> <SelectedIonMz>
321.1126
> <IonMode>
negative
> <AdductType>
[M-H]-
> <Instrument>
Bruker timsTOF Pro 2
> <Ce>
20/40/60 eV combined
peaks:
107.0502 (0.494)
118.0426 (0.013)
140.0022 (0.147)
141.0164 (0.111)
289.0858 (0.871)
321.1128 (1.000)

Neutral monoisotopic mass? 322.1197. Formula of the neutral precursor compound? C15H19ClN4O2. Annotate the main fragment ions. 289.0858 C14H14ClN4O-; 107.0502 C7H7O-. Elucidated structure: COc1cc(Cl)ccc1CN1CC(OC)C(c2c[nH]nn2)C1.
